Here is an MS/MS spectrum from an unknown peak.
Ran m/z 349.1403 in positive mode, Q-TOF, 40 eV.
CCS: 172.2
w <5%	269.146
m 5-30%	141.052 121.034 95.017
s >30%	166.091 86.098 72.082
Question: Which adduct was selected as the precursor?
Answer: [M+H]+
Question: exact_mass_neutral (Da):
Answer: 348.1319
Question: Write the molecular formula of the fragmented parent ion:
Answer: C15H23F2N2O3S+
Question: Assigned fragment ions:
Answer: 166.091 C6H16NO2S+, 86.098 C5H12N+, 72.082 C4H10N+
Question: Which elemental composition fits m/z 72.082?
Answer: C4H10N+
Question: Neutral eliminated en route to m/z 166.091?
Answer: C9H7F2NO
Question: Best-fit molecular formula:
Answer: C15H22F2N2O3S
Question: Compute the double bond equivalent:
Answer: 5
Question: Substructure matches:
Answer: sulfone, urea, benzene ring, aryl fluoride
Question: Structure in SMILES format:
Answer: CCN(C(=O)NCCc1cccc(F)c1F)C(C)CS(C)(=O)=O
Question: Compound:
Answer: 1-[2-(2,3-difluorophenyl)ethyl]-3-ethyl-3-(1-methanesulfonylpropan-2-yl)urea
